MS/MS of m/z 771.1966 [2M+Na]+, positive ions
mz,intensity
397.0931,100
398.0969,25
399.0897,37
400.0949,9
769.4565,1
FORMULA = C19H19ClN2O4
INSTRUMENT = Bruker timsTOF Pro 2
COLLISION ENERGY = 60 eV
CCS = 266.4
